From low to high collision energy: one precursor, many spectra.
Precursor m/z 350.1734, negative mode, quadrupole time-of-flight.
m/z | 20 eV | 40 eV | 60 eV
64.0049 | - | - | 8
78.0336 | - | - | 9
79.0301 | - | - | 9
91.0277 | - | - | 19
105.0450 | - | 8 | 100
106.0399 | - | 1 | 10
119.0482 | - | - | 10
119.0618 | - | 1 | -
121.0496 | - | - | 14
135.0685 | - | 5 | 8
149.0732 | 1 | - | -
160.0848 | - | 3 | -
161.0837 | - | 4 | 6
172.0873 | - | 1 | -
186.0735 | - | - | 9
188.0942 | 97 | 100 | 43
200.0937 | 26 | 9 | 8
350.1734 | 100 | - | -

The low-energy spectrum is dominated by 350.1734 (C18H20N7O-), the high-energy spectrum by 105.0450 (C6H5N2-).
Q: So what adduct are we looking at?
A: [M-H]-
Q: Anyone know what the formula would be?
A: C18H21N7O
Q: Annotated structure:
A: CCc1cncc(C(=O)N2Cc3c[nH]nc3C(c3nnc(CC)[nH]3)C2)c1
